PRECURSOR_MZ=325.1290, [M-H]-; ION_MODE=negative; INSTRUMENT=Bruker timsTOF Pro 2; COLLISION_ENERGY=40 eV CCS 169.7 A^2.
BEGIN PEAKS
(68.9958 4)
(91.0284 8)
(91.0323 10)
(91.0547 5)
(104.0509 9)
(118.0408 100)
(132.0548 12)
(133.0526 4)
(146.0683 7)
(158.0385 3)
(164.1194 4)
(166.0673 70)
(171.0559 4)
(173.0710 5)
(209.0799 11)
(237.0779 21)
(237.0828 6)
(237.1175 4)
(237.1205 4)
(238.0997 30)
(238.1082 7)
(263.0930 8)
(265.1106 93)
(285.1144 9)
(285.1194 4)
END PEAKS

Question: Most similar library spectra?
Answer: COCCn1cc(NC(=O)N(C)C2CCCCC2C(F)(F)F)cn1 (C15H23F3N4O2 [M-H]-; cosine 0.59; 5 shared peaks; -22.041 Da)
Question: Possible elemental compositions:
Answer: C10H23FN6OS2 (+1.2 ppm), C15H17F3N4O (+2.5 ppm), C16H26Cl2F2 (-5.2 ppm), C14H21F3O5 (+6.6 ppm); 46 CHNOPSFCl formulas within 10 ppm
Question: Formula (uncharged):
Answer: C15H17F3N4O
Question: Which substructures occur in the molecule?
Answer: amide; pyridine; trifluoromethyl
Question: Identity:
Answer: N-({[1,2,4]triazolo[4,3-a]pyridin-3-yl}methyl)-2-(trifluoromethyl)cyclohexane-1-carboxamide
Question: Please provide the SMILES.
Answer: O=C(NCc1nnc2ccccn12)C1CCCCC1C(F)(F)F
